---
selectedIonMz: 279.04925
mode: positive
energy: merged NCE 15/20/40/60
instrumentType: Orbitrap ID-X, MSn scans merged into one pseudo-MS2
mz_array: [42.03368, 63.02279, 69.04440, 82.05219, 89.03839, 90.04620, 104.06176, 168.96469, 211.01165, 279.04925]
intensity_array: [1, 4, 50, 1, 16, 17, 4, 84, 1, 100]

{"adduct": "[M+H]+", "formula": "C13H15BrN2", "fragments": "168.96469 C7H6Br+, 104.06176 C8H8+, 90.04620 C7H6+, 89.03839 C7H5+, 69.04440 C3H5N2+", "smiles": "Brc1ccc(CCCCn2ccnc2)cc1", "name": "Heme Oxygenase-1-IN-1"}
